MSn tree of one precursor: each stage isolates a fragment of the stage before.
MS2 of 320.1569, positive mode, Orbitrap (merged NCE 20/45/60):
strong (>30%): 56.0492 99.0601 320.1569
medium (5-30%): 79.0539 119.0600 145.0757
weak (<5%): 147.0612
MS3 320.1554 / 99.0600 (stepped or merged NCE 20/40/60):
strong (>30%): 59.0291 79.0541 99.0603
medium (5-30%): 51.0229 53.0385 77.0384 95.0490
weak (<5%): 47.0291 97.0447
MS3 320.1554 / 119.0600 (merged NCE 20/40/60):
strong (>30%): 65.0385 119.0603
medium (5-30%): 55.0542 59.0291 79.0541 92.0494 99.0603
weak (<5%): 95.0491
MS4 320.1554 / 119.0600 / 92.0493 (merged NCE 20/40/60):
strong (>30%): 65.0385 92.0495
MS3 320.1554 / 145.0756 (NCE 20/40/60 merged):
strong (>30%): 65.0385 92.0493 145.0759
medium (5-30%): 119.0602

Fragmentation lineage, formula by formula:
C17H20F2N3O+, minus C11H12FN3O gives C6H8F+
C17H20F2N3O+, minus C10H13F2NO gives C7H7N2+, minus CHN gives C6H6N+
C17H20F2N3O+, minus C8H11F2NO gives C9H9N2+
Adduct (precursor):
[M+H]+
Empirical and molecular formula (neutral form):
C17H19F2N3O
Structure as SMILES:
O=C(C1CCC(F)(F)CC1)N1CC(n2cnc3ccccc32)C1
